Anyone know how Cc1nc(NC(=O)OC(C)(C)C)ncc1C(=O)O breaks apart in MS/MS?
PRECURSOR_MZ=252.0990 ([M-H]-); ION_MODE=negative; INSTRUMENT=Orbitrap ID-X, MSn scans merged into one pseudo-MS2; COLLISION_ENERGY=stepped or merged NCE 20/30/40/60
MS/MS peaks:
41.014, 4 | 41.998, 67 = CNO- | 91.030, 12 = C5H3N2- | 92.014, 13 | 108.057, 8 = C5H6N3- | 134.036, 100 = C6H4N3O- | 208.108, 44 = C10H14N3O2- | 252.098, 8 = C11H14N3O4-
